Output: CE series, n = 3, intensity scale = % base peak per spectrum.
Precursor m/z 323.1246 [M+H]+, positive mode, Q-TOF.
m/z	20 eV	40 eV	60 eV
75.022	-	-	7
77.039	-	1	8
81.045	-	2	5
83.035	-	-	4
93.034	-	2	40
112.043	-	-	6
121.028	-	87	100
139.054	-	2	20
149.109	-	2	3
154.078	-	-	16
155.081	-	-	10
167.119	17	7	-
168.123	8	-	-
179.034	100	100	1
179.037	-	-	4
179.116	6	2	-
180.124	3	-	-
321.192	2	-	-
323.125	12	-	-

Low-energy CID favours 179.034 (C9H7O4+), whereas high-energy CID favours 121.028 (C7H5O2+).
fragments	179.034 C9H7O4+; 155.081 C7H11N2O2+; 121.028 C7H5O2+; 93.034 C6H5O+
formula	C15H18N2O6
smiles	CNC(=O)C1CN(C(=O)c2ccc(OCC(=O)O)cc2)CCO1
